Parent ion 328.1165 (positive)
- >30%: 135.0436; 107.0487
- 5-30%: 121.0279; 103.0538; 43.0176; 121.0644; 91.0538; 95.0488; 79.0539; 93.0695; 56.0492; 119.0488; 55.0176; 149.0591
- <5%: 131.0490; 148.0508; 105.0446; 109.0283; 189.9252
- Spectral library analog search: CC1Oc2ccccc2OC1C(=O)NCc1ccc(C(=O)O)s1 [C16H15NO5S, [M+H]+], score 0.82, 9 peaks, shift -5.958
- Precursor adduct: [M+H]+
- Predicted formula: C18H17NO5
- What's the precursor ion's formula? C18H18NO5+
- Annotated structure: O=C(NCC1COc2ccccc2O1)C1COc2ccccc2O1
- MS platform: Orbitrap ID-X
- CE: NCE 60
